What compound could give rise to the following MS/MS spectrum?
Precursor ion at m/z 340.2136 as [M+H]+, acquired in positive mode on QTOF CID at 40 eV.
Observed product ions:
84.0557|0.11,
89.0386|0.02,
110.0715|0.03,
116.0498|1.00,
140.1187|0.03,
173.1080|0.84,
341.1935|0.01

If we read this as [M+H]+, the neutral should be 340.2136 - 1.0073 = 339.2063 Da.
Formula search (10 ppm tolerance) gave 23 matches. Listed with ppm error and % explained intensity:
C19H25N5O +1.2 ppm, 99%
C16H26FN5O2 -2.2 ppm, 99%
C17H30N3O2P -3.7 ppm, 99%
Candidate C19H25N5O preferred (+1.2 ppm, RDBE 10); candidates such as C16H26FN5O2 achieve the same coverage only with more heteroatom kinds.
Proposed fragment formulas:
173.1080 C11H13N2+, loss of C8H13N3O
116.0498 C8H6N+, loss of C11H20N4O
84.0557 C3H6N3+, loss of C16H20N2O
For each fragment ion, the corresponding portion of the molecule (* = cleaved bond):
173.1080 *C(C)N(C)Cc1cccc(C#N)c1
116.0498 *Cc1cccc(C#N)c1
84.0557 *Nc1ccnn1*
Structure: CCC(C)n1nccc1NC(=O)C(C)N(C)Cc1cccc(C#N)c1 (C19H25N5O).
